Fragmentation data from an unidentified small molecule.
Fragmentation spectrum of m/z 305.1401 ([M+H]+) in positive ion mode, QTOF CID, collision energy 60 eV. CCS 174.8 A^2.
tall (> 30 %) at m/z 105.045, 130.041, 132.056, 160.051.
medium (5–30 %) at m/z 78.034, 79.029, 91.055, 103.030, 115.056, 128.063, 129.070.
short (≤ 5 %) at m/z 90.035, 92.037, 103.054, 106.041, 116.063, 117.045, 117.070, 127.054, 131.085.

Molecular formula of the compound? C18H16N4O
Which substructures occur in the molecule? amide; benzene ring; pyridine; pyrrolidine
Can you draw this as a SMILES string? O=C(c1cnc2nccnc2c1)N1CCC(c2ccccc2)C1
State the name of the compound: 3-phenyl-1-{pyrido[2,3-b]pyrazine-7-carbonyl}pyrrolidine
